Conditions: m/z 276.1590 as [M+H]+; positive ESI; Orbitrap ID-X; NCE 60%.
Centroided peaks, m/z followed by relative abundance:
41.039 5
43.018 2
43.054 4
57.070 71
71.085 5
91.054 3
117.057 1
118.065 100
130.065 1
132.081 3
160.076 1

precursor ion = C16H22NO3+
fragments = 118.065 C8H8N+, 71.085 C5H11+, 57.070 C4H9+, 43.054 C3H7+, 41.039 C3H5+
formula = C16H21NO3
rdbe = 7
smiles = CC(C)(C)CC(=O)N1CC(CC(=O)O)c2ccccc21
